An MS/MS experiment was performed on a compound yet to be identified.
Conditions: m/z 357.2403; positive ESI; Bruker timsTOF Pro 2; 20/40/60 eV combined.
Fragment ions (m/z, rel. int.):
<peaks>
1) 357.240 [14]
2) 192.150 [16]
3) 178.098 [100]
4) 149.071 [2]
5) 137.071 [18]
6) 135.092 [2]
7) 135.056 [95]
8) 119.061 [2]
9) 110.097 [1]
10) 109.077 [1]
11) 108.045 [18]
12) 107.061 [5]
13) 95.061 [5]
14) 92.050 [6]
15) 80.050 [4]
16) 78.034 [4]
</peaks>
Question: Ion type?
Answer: [M+H]+
Question: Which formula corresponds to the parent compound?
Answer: C19H28N6O
Question: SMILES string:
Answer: CNC(=O)c1cccnc1N(C)CC1CCCN(C)C1c1cnn(C)c1
